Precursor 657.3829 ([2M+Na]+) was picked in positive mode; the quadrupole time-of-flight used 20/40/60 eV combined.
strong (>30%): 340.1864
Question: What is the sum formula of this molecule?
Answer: C15H23N7O
Question: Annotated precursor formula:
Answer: C30H46N14NaO2+
